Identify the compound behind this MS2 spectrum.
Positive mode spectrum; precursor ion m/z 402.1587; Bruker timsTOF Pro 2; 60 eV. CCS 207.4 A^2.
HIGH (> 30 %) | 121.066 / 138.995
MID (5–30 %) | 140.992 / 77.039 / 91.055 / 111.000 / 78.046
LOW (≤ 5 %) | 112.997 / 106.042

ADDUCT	[M+H]+
NEUTRAL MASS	401.1506
PRECURSOR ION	C21H25ClN3O3+
FRAGMENTS	138.995 C7H4ClO+; 121.066 C8H9O+; 111.000 C6H4Cl+; 91.055 C7H7+; 78.046 C6H6+; 77.039 C6H5+
DIAGNOSTIC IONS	121.066 = methoxybenzyl, 91.055 = benzyl/tropylium, 77.039 = phenyl
FORMULA	C21H24ClN3O3
RDBE	11
GROUPS	amide; methoxy; tertiary amine; benzene ring; piperazine; aryl chloride
SMILES	N1(CC(=O)NCc2ccc(OC)cc2)CCN(C(=O)c2ccccc2Cl)CC1
